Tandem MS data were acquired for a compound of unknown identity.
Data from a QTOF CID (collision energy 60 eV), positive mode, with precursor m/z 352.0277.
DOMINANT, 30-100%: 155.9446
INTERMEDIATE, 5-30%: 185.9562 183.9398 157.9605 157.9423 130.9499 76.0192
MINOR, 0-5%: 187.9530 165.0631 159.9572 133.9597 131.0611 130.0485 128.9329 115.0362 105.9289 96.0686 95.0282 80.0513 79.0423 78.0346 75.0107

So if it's [M+H]+, the molecule itself is 352.0277 - 1.0073 = 351.0204 Da.
Allowing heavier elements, C12H13BrF3N3O fits at +2.9 ppm (RDBE 6).
Taking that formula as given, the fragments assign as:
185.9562 C6H5BrNO+, loss of C6H9F3N2
183.9398 C6H3BrNO+, loss of C6H11F3N2
157.9605 C5H5BrN+, loss of C7H9F3N2O
155.9446 C5H3BrN+, loss of C7H11F3N2O
Result: 1-(5-bromopyridine-3-carbonyl)-6-(trifluoromethyl)piperidin-3-amine | C12H13BrF3N3O | C1C(N)CCC(C(F)(F)F)N1C(=O)c1cncc(Br)c1
